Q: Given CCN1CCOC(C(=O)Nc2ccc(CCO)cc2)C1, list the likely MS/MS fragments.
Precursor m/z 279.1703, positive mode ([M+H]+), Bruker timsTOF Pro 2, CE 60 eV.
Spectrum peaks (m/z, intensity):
minor [<5%]	106.065 [C7H8N+]
moderate [5-30%]	70.065 [C4H8N+], 77.040 [C6H5+], 85.053 [C4H7NO+], 103.056 [C8H7+], 114.092 [C6H12NO+], 117.071
major [>30%]	84.081 [C5H10N+], 86.098 [C5H12N+]
